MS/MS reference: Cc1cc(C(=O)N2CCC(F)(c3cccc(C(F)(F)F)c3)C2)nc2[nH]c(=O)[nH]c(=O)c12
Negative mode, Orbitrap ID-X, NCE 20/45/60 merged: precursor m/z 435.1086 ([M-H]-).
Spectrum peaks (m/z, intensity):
mz,intensity
435.1090,85
372.0962,9
212.0685,74
210.0529,10
203.0329,7
202.0250,100
192.0623,7
185.0577,8
176.0459,4
172.0560,3
133.0401,3
41.9981,24
